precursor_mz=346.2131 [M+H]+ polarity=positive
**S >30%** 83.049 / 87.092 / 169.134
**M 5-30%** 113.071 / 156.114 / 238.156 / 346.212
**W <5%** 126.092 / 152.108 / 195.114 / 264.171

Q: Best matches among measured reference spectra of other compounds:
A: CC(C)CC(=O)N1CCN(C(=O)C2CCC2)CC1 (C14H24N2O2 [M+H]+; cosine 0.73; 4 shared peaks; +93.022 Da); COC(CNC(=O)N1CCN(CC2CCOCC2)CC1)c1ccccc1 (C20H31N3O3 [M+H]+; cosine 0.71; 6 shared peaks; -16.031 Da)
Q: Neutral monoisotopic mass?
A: 345.2052
Q: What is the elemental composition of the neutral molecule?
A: C19H27N3O3
Q: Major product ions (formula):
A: 238.156 C12H20N3O2+, 169.134 C9H17N2O+, 113.071 C5H9N2O+, 87.092 C4H11N2+, 83.049 C5H7O+
Q: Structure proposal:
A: Cc1ccc(OCCNC(=O)N2CCN(C(=O)C3CC3C)CC2)cc1
Q: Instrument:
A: Bruker timsTOF Pro 2
Q: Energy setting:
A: 20/40/60 eV combined
Q: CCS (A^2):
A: 189.0
